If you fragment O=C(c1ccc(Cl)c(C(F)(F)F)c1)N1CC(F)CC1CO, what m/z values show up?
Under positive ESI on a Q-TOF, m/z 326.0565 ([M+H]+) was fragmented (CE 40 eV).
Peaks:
82.0660	35 C5H8N+
102.0718	79 C5H9FN+
178.9876	270
206.9826	999
308.0472	34 C13H11ClF4NO+
CCS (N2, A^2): 167.7
